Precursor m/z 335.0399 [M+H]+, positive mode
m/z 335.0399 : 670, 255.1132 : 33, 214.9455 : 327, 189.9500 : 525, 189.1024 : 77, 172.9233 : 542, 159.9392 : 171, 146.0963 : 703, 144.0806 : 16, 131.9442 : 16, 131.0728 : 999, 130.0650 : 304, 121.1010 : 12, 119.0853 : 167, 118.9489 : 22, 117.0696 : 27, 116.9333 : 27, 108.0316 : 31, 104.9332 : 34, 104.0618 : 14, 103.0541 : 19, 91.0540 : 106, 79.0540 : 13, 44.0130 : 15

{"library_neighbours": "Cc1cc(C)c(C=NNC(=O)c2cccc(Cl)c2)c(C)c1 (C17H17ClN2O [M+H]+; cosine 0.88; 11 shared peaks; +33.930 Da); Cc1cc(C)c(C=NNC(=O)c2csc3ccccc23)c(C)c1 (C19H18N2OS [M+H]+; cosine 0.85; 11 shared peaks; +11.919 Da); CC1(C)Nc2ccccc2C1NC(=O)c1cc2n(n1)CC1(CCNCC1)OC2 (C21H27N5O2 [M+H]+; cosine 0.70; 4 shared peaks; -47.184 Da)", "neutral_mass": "334.0317", "formula": "C15H15BrN2O2", "groups": "amide, benzene ring, furan, aryl bromide", "smiles": "c1c(C)cc(C)c(C=NNC(=O)c2ccc(Br)o2)c1C", "instrument": "Orbitrap ID-X", "collision_energy": "merged NCE 20/30/60"}
